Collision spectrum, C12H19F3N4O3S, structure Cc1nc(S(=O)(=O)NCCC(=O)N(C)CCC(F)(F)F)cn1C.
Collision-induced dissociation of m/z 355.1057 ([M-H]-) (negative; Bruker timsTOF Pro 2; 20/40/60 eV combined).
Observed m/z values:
63.9636 152
72.0463 650
77.9673 188
128.0519 192
159.0186 195
259.0833 712
259.0880 999
Ion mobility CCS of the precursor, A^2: 179.5
